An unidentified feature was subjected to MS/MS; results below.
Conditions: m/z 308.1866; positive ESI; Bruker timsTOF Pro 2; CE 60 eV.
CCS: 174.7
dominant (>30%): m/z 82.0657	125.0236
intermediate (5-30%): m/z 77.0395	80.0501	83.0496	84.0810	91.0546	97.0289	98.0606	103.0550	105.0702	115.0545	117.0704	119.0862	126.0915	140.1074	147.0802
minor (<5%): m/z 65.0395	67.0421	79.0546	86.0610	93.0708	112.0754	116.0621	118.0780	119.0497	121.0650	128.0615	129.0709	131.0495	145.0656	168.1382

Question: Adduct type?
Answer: [M+H]+
Question: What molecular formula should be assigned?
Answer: C17H25NO4
Question: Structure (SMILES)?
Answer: CC(C)C(C)C(=O)N1CCC(Cc2occc2C(=O)O)CC1
